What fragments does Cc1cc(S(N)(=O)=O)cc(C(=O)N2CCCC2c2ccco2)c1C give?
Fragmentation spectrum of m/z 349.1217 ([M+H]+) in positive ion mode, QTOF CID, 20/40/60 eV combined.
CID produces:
212.0384,100
121.0653,26
77.0395,12
120.0814,12
103.0548,12
349.1225,11
91.0547,11
93.0705,10
